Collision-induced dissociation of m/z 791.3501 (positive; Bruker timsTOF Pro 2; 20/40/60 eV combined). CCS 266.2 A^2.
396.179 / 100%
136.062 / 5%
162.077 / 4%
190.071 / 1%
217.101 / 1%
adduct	[2M+H]+
formula	C19H21N7O3
fragments	396.179 C19H22N7O3+, 162.077 C7H8N5+, 136.062 C5H6N5+
smiles	COc1cc(NC(=O)C(C)n2cnc3c(N)ncnc32)ccc1N1CCCC1=O
